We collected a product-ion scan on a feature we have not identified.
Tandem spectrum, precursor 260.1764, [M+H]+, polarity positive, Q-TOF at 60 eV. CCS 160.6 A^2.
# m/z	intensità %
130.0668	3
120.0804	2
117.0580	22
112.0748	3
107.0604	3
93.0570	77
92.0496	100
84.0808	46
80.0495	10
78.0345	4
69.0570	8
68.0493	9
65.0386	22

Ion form [M+H]+; neutral M computed as 260.1764 - 1.0073 = 259.1691.
formula_candidates=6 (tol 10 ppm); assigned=C15H21N3O; error=+2.6 ppm; rdbe=7
Proposed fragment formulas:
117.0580 C8H7N+, loss of C7H15N2O
93.0570 C6H7N+, loss of C9H15N2O
92.0496 C6H6N+, loss of C9H16N2O
84.0808 C5H10N+, loss of C10H12N2O
65.0386 C5H5+, loss of C10H17N3O
Parts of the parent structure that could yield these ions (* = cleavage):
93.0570 *Cc1ccccn1
92.0496 *Cc1ccccn1
84.0808 *C1CC(NC)C1
Compound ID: N-cyclopropyl-3-(methylamino)-N-[(pyridin-2-yl)methyl]cyclobutane-1-carboxamide; molecular formula C15H21N3O; SMILES CNC1CC(C(=O)N(Cc2ccccn2)C2CC2)C1
